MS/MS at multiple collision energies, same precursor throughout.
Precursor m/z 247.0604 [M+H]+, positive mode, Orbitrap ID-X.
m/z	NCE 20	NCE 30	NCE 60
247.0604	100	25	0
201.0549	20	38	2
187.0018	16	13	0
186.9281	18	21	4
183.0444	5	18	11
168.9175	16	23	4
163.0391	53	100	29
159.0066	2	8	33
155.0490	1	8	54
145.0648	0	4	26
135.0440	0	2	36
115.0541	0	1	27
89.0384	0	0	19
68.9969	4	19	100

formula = C13H10O5
name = hispidin
smiles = O=c1cc(O)cc(C=Cc2ccc(O)c(O)c2)o1
